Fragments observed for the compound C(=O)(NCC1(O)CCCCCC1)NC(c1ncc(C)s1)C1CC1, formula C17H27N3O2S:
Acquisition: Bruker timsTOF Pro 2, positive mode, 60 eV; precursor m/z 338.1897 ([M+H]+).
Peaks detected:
+++ >30%	137.0299	150.0377	152.0533
++ 5-30%	112.0219	73.0108	136.0220	119.0731	118.0655
+ <5%	104.0495	154.0513	91.0543	117.0584	80.0492	85.0108	97.0113	108.0814	149.0297	93.0574	100.0223
Ion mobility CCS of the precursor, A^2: 184.1
